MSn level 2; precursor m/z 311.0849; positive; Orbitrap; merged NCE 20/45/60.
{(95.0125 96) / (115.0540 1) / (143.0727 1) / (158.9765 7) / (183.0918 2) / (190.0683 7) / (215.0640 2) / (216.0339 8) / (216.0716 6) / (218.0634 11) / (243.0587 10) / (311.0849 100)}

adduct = [M+H]+
formula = C17H14N2O2S
precursor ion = C17H15N2O2S+
rdbe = 12
smiles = c1cccc2c1CCc1sc(=NC(=O)c3ccco3)n(C)c1-2
